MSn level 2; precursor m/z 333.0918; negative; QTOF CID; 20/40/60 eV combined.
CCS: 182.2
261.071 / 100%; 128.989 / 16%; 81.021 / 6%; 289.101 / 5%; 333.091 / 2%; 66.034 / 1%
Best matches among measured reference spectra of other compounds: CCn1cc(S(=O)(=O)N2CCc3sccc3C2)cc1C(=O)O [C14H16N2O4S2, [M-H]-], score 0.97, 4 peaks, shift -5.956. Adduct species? [M-H]-. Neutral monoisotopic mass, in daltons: 334.0987. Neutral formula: C16H18N2O4S. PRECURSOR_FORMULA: C16H17N2O4S-. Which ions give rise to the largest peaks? 289.101 C15H17N2O2S-; 261.071 C13H13N2O2S-; 128.989 C4H3NO2S-. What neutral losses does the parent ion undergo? CO2 (carbon dioxide) to 289.101. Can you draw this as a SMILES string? CCn1cc(S(=O)(=O)N2CCc3ccccc3C2)cc1C(=O)O.
